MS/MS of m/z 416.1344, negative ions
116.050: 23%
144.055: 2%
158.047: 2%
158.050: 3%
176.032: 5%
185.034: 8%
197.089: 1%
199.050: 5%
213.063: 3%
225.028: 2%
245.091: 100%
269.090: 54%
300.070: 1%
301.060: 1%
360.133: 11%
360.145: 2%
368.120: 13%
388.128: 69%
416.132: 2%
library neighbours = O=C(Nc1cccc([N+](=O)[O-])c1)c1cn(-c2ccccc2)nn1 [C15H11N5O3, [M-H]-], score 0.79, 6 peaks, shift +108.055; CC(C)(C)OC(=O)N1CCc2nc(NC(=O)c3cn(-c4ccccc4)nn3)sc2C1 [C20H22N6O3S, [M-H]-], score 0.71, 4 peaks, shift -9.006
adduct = [M-H]-
formula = C20H18F3N5O2
name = N-[2-(morpholin-4-yl)-5-(trifluoromethyl)phenyl]-1-phenyl-1H-1,2,3-triazole-4-carboxamide
smiles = n1(-c2ccccc2)cc(C(=O)Nc2cc(C(F)(F)F)ccc2N2CCOCC2)nn1
instrument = Bruker timsTOF Pro 2
collision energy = 20 eV
ccs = 200.7
